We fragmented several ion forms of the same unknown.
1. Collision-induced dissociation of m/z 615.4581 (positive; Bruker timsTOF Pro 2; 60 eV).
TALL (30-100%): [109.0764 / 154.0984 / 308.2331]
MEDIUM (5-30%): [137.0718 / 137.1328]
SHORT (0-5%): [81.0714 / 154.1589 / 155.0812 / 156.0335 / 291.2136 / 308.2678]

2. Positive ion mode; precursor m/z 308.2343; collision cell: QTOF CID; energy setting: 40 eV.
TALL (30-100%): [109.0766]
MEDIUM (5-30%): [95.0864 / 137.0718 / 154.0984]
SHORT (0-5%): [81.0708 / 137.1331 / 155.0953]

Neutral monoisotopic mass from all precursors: 307.2254 from 615.4581 as [2M+H]+; 307.2270 from 308.2343 as [M+H]+.
Give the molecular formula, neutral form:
C17H29N3O2
Annotate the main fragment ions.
from the [2M+H]+ precursor, 308.2331 C17H30N3O2+; 154.0984 C7H12N3O+; 137.1328 C10H17+; 137.0718 C7H9N2O+; 109.0764 C6H9N2+
SMILES:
Cc1n[nH]c(C)c1CC(=O)NC1(CO)CC(C)CC(C)(C)C1
